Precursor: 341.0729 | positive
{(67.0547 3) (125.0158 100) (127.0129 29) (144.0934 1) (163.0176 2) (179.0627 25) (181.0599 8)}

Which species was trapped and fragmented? [M+H]+
Deduce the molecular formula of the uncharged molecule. C15H17ClN2O3S
Which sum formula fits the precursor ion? C15H18ClN2O3S+
What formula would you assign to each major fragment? 179.0627 C11H12Cl+, 125.0158 C7H6Cl+, 67.0547 C5H7+
Which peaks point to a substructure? 125.0158 = chlorobenzyl
Hydrogen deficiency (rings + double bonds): 8
Any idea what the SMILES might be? c1(C2(c3nc(CS(C)(=O)=O)no3)CCCC2)ccc(Cl)cc1
Common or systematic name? 5-[1-(4-chlorophenyl)cyclopentyl]-3-(methanesulfonylmethyl)-1,2,4-oxadiazole
Instrument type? Bruker timsTOF Pro 2
CE: 40 eV
Collision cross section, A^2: 174.7
